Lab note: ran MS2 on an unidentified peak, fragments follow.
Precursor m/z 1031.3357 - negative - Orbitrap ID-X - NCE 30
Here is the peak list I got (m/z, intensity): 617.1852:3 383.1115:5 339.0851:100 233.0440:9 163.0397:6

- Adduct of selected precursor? [M-H]-
- Formula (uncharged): C49H60O24
- Structure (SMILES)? CC(=O)OC1C(OC2C(C)OC(Oc3cc(O)c(C4OCC(O)C(O)C4OC4OC(C)C(O)C(O)C4O)c(O)c3C(=O)CCc3ccc(O)cc3)C(OC(=O)C=Cc3ccc(O)cc3)C2O)OC(C)C(O)C1O
